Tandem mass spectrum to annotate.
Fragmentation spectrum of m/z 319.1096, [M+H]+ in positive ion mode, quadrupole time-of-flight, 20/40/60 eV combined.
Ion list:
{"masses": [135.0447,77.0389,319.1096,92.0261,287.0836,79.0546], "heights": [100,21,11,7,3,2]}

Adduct [M+H]+ -> M = 319.1096 - 1.0073 = 318.1023 Da
Mass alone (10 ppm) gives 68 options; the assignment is C16H15FN2O4, error +2.3 ppm, RDBE 10.
Consistent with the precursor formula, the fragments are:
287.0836 C15H12FN2O3+, loss of methanol (CH4O)
92.0261 C6H4O+, loss of C10H12FN2O3
77.0389 C6H5+, loss of C10H11FN2O4; phenyl
Structure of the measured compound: methyl N-[2-fluoro-5-(2-methoxybenzamido)phenyl]carbamate, C16H15FN2O4, COC(=O)Nc1cc(NC(=O)c2ccccc2OC)ccc1F.
Similar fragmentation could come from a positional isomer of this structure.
